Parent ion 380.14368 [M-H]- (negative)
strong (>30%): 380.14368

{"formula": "C21H23N3O2S", "precursor_ion": "C21H22N3O2S-", "instrument": "Orbitrap ID-X", "collision_energy": "NCE 20%"}
